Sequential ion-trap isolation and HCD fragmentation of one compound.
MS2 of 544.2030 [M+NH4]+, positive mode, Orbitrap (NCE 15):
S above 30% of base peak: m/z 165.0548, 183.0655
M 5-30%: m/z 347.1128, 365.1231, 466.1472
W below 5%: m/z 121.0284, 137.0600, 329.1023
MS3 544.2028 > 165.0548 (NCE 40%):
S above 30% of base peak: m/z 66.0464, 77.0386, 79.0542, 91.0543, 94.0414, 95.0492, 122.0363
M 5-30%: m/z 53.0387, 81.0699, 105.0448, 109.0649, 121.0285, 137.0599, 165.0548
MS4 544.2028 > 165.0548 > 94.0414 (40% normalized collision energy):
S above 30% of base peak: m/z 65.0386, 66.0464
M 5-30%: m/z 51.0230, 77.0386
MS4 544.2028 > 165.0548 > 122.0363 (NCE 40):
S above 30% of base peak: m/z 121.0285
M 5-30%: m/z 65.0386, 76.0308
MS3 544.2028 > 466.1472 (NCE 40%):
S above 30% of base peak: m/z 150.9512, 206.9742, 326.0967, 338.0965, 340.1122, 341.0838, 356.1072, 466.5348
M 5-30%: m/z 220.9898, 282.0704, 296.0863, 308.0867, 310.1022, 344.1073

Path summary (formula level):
C24H34NO13+ -(C15H25NO10)-> C9H9O3+ -(C3H3O2)-> C6H6O+
C24H34NO13+ -(C15H25NO10)-> C9H9O3+ -(C2H3O)-> C7H6O2+
C24H34NO13+ -(C2H8NO2)-> C22H26O11+
- Give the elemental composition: C24H30O13
- Identify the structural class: Phenylpropanoids and polyketides > Tannins > Hydrolyzable tannins
- Biosynthetic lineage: Terpenoids / Monoterpenoids / Iridoids monoterpenoids
- Library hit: 6-O-Veratroylcatalpol
- Structure, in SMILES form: C1(O)C(OC2OC=CC3C(OC(=O)c4ccc(OC)c(OC)c4)C4OC4(CO)C23)OC(CO)C(O)C1O
